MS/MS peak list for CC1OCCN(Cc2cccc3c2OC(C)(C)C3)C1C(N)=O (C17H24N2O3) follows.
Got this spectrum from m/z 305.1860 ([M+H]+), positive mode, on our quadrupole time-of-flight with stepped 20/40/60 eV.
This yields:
> 30 %	161.097
5–30 %	91.055; 119.050
≤ 5 %	105.071; 305.187
CCS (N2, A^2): 168.6
